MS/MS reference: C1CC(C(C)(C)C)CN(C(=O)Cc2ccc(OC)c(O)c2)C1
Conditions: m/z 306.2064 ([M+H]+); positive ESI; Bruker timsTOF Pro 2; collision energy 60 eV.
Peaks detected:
66.0464,3 "C5H6+"
69.0700,4 "C5H9+"
77.0387,4 "C6H5+"
79.0542,3 "C6H7+"
83.0859,3 "C6H11+"
84.0809,2 "C5H10N+"
91.0543,2 "C7H7+"
94.0415,41 "C6H6O+"
122.0367,55 "C7H6O2+"
137.0602,100 "C8H9O2+"
142.1592,7 "C9H20N+"
CCS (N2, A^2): 178.5
